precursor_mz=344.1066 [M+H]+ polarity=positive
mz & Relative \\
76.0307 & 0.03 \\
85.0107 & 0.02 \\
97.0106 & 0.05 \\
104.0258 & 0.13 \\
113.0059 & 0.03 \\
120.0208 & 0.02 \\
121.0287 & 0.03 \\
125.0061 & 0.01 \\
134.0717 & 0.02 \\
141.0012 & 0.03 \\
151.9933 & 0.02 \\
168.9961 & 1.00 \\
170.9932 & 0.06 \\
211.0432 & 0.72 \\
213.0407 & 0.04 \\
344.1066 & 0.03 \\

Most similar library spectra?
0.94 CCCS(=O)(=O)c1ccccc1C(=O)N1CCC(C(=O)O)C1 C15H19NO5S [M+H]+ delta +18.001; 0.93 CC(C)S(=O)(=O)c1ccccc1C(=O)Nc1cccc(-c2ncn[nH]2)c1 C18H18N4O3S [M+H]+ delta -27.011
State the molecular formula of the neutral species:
C17H17N3O3S
Seeing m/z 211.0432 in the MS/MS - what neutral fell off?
C7H7N3
What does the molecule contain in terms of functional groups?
amide; sulfone; benzene ring; imidazole
In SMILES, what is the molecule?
CCCS(=O)(=O)c1ccccc1C(=O)Nc1nc2ccccc2[nH]1
Title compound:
N-(1H-1,3-benzodiazol-2-yl)-2-(propane-1-sulfonyl)benzamide
MS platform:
Bruker timsTOF Pro 2
CE:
stepped 20/40/60 eV
Collision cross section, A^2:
172.8
